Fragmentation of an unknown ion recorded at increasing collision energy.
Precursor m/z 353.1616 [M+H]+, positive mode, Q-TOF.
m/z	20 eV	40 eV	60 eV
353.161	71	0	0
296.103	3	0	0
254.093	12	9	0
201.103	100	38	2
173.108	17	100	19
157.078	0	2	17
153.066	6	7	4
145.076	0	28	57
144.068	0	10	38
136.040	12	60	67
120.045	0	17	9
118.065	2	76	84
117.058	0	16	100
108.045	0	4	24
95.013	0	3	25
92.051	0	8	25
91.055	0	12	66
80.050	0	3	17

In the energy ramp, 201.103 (C12H13N2O+) starts as the base peak and 117.058 (C8H7N+) ends as it.
Which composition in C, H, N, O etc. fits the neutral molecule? C19H20N4O3. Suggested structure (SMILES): Cn1cc(C(=O)NC2CC(=O)N(C3CC3)C2c2cccnc2)ccc1=O.
